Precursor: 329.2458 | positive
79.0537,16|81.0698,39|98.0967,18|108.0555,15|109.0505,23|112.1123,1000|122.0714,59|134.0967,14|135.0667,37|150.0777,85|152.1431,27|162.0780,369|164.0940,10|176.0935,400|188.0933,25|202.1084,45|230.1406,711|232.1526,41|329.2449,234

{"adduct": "[M+H]+", "neutral_mass": "328.2375", "candidate_formulas": "C15H29FN6O (-0.5 ppm), C18H28N6 (+3.0 ppm), C12H30F2N6O2 (-4.0 ppm); 10 CHNOPSFCl formulas within 10 ppm", "formula": "C18H28N6", "smiles": "Cc1cc(N2CCCC(CN3CCCCCC3)C2)n2ncnc2n1", "instrument": "Bruker timsTOF Pro 2", "collision_energy": "40 eV", "ccs": "179.5"}
